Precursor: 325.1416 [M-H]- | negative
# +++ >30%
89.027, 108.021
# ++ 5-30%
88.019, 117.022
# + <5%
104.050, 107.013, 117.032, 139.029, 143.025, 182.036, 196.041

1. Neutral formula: C16H18N6O2
2. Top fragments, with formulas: 108.021 C4H2N3O-; 89.027 C6H3N-; 88.019 C6H2N-
3. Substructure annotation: amide, benzene ring, pyrazole
4. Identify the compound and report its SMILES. Cn1nnc2cc(C(=O)Nc3cnn(CC4CCCO4)c3)ccc21
5. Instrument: Bruker timsTOF Pro 2
6. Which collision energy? 60 eV
7. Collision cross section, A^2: 187.5
